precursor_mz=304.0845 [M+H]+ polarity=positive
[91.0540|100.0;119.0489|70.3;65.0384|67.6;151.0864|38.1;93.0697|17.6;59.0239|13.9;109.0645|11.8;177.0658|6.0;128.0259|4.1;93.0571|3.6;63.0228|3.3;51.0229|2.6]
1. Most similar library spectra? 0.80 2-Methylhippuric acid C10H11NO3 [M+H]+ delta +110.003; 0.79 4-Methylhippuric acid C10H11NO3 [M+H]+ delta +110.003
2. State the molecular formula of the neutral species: C15H14ClN3O2
3. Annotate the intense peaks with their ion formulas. 151.0864 C8H11N2O+, 119.0489 C8H7O+, 91.0540 C7H7+
4. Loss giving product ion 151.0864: C7H4ClNO
5. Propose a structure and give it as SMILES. Cc1ccccc1C(=O)NNC(=O)Nc1ccc(Cl)cc1
6. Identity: N-(4-chlorophenyl)-2-(2-methylbenzoyl)hydrazinecarboxamide
7. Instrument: Orbitrap ID-X, MSn scans merged into one pseudo-MS2
8. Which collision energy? NCE 15/20/40/60 merged
